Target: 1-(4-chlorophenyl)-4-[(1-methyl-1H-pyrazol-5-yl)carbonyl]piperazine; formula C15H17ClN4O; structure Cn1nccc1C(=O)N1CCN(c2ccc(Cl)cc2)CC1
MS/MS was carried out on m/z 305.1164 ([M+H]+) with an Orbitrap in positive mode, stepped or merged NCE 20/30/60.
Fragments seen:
54.0335 (5), 109.0393 (100), 152.0815 (4), 178.0974 (3), 195.0679 (2), 262.0740 (8), 305.1162 (58)
